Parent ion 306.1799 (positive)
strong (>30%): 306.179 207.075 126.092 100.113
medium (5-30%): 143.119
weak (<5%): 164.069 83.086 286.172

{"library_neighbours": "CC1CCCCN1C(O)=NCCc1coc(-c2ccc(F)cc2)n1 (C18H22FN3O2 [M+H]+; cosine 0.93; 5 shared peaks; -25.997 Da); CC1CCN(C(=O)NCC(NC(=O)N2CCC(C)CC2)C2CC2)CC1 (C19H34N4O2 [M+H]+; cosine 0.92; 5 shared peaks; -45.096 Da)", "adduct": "[M+H]+", "neutral_mass": "305.1715", "formula": "C14H22F3N3O", "precursor_ion": "C14H23F3N3O+", "groups": "secondary amine, urea, piperidine, pyrrolidine, trifluoromethyl", "smiles": "CC1CCN(C(=O)NCC23CNCC2(C(F)(F)F)C3)CC1", "instrument": "Bruker timsTOF Pro 2", "collision_energy": "20 eV", "ccs": "166.1"}
